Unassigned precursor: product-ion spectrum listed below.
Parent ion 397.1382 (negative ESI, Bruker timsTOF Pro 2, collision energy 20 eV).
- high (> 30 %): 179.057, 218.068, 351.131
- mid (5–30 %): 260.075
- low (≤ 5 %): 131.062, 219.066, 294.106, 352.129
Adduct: [M+HCOO]-
Neutral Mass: 352.1396
Neutral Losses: CH2O2 (formic acid from the adduct) to 351.131
Formula: C16H16N8O2
Rdbe: 13
Smiles: c1(Cn2nnnc2Cn2cnc3c2c(=O)n(C)c(=O)n3C)ccccc1
